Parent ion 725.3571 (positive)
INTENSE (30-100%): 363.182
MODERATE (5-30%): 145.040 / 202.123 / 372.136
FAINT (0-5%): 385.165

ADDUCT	[2M+H]+
FORMULA	C21H22N4O2
RDBE	13
SMILES	CCCOc1ccc2[nH]cc(CCNC(=O)c3cncc4[nH]ccc34)c2c1
INSTRUMENT	Bruker timsTOF Pro 2
COLLISION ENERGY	20/40/60 eV combined
CCS	264.0
